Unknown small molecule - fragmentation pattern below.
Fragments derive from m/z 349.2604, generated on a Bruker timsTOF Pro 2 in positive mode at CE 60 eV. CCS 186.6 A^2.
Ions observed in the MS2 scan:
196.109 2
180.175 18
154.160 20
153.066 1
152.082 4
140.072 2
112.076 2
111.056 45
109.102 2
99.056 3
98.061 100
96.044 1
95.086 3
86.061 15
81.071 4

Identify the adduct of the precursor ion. [M+H]+
MONOISOTOPIC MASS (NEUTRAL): 348.2525
Give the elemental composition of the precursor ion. C19H33N4O2+
Determine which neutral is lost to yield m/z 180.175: C7H11N3O2
Which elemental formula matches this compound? C19H32N4O2
Functional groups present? amide, tertiary amine, piperidine
What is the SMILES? Cc1noc(CCCC(=O)NCCN2CCC3(CCCCC3)CC2)n1
Which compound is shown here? N-(2-{3-azaspiro[5.5]undecan-3-yl}ethyl)-4-(3-methyl-1,2,4-oxadiazol-5-yl)butanamide
